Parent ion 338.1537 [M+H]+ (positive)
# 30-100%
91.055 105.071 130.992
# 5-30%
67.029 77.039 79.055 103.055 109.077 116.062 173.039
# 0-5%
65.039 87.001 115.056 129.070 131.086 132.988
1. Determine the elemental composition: C16H23N3O3S
2. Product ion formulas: 130.992 C3H3N2O2S+, 105.071 C8H9+, 91.055 C7H7+
3. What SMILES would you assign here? CC(c1ccccc1)C(CO)NS(=O)(=O)c1cn(C(C)C)cn1
4. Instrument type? Bruker timsTOF Pro 2
5. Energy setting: 60 eV
6. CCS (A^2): 180.3
